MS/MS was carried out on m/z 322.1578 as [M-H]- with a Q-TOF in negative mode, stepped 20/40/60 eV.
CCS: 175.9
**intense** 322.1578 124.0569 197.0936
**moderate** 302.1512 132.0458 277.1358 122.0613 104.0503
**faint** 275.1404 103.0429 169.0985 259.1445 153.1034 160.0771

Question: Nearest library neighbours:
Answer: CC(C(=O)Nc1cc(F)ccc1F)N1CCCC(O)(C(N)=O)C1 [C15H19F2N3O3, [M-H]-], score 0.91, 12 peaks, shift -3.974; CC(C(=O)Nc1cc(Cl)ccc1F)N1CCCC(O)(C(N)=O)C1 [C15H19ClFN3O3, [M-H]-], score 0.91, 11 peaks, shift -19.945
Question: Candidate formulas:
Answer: C16H22FN3O3 (+1.7 ppm), C9H19F2N9O2 (+6.5 ppm), C16H25ClF3N (+7.2 ppm), C24H21N (-7.2 ppm), C11H25N5O4S (+7.3 ppm); 27 CHNOPSFCl formulas within 10 ppm
Question: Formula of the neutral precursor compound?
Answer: C16H22FN3O3
Question: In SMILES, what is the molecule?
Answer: Cc1ccc(NC(=O)C(C)N2CCCC(O)(C(N)=O)C2)c(F)c1
